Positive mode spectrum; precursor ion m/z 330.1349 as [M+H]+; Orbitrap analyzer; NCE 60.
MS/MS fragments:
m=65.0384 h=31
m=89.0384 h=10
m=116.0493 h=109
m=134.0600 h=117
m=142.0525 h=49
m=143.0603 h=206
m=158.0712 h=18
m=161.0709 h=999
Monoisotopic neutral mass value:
329.1277
Which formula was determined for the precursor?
C19H16N5O+
Fragment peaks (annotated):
143.0603 C9H7N2+, 142.0525 C9H6N2+, 116.0493 C8H6N+
What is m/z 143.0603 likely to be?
C9H7N2+
Fragment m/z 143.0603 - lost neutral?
C10H9N3O
Top-ranked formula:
C19H15N5O
Rings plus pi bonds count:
15
Can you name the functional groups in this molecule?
amide, benzene ring, pyridine, imidazole
Assigned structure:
O=C(c1cc(-n2cccc2)ccn1)N1CCn2c1nc1ccccc12
